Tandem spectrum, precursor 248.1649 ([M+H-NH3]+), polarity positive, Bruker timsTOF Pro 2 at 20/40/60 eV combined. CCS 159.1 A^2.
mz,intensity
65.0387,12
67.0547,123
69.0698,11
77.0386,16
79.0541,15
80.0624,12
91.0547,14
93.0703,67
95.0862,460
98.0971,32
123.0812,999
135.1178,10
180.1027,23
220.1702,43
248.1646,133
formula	C15H24N2O2
smiles	NC(=O)CN(C(=O)C1=CCCCCC1)C1CCCC1
name	2-[1-(cyclohept-1-en-1-yl)-N-cyclopentylformamido]acetamide
